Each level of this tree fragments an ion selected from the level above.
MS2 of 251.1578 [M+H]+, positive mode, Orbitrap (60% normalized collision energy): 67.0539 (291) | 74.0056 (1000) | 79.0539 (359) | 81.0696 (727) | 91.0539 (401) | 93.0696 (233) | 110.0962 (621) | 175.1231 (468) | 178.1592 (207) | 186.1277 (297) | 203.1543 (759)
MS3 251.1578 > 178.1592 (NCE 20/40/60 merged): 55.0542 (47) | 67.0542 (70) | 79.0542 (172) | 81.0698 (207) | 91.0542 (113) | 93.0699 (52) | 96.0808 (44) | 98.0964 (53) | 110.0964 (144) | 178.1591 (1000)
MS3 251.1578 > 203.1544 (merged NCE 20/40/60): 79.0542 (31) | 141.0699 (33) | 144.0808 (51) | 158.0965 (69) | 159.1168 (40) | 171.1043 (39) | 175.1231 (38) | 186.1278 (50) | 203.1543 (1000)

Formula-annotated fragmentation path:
C14H23N2S+ -(C2H3NS)-> C12H20N+
C14H23N2S+ -(CH4S)-> C13H19N2+
{"formula": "C14H22N2S", "smiles": "CSC1=NC2(CCCCC2)C2=C(CCCC2)N1"}
